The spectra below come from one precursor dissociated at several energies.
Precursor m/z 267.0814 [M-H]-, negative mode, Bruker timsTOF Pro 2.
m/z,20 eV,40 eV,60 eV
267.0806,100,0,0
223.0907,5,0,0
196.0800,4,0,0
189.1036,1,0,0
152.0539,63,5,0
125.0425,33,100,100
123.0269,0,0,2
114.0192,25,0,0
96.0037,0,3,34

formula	C12H16N2O3S
smiles	CC(NC(=O)c1scnc1C1CCCC1)C(=O)O
